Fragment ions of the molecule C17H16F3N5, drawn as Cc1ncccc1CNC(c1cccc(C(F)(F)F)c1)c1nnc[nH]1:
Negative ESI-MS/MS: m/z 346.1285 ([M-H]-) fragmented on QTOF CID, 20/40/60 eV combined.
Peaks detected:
small: 224.044, 277.096
medium: 184.038, 196.039, 225.053
large: 226.060, 346.129
Ion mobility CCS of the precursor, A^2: 180.9
